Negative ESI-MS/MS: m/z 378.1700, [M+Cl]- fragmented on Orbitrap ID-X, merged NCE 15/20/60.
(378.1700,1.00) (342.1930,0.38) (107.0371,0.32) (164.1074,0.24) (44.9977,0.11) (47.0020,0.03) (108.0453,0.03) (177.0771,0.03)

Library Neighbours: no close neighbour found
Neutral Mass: 343.2008
Formula: C18H25N5O2
Fragments: 342.1930 C18H24N5O2-; 164.1074 C10H14NO-
Neutral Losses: ClH (hydrogen chloride) to 342.1930
Groups: urea; benzene ring
Smiles: Cc1nc2n(n1)CC(NC(=O)Nc1cccc(OCC(C)C)c1)CC2
